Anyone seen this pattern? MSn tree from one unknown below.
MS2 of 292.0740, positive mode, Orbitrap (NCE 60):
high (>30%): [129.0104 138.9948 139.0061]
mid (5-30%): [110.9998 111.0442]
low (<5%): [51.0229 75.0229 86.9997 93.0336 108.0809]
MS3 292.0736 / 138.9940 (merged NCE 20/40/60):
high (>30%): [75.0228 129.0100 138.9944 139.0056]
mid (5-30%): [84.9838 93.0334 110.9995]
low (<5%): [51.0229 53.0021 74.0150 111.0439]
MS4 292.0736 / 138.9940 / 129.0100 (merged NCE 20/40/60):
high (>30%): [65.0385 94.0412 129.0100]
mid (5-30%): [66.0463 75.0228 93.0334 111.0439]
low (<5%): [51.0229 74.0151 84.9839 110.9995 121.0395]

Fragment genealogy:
C15H15ClNO3+, minus C8H11NO2 gives C7H4ClO+
Anyone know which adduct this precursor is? [M+H]+
Which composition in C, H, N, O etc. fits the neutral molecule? C15H14ClNO3
Give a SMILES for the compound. Cc1cc(CC(=O)O)n(C)c1C(=O)c1ccc(Cl)cc1
Name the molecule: zomepirac
